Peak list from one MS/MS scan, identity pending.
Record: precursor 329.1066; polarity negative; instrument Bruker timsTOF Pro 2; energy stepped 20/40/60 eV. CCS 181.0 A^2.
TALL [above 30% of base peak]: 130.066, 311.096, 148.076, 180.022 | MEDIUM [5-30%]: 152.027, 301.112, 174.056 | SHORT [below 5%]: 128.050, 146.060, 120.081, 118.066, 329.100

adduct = [M-H]-
formula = C18H19ClN2O2
smiles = Cc1cc(CNC(=O)NC2c3ccccc3CC2O)ccc1Cl
